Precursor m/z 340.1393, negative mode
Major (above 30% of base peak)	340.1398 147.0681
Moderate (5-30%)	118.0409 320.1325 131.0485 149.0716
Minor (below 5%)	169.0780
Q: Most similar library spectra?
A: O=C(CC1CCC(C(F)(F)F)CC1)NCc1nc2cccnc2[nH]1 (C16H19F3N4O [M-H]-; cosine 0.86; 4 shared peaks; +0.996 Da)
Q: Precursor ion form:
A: [M-H]-
Q: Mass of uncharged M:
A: 341.1463
Q: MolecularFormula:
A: C15H18F3N5O
Q: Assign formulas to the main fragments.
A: 320.1325 C15H16F2N5O-, 147.0681 C7H7N4-, 118.0409 C6H4N3-
Q: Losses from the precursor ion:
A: FH (hydrogen fluoride) to 320.1325
Q: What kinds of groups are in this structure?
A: amide, tertiary amine, pyridine, piperidine, imidazole, trifluoromethyl
Q: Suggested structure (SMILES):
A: n1c(CNC(=O)C2CCCN(CC(F)(F)F)C2)[nH]c2ncccc12
Q: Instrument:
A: Bruker timsTOF Pro 2
Q: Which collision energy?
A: stepped 20/40/60 eV
Q: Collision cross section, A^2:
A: 179.2
